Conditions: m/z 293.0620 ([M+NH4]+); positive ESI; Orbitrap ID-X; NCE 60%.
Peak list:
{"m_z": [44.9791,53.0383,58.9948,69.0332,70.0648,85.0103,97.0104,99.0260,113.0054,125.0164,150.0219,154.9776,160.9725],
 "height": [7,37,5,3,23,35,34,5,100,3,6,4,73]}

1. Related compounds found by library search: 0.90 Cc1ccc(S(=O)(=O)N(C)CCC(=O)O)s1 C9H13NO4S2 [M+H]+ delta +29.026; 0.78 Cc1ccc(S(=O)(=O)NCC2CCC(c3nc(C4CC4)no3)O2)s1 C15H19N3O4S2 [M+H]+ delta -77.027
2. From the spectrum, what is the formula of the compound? C10H13NO4S2
3. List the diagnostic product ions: 70.0648 = pyrrolinium (proline/pyrrolidine immonium)
4. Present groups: carboxylic acid; sulfonamide; pyrrolidine; thiophene
5. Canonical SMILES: C1(C(=O)O)CCCN1S(=O)(=O)c1ccc(C)s1
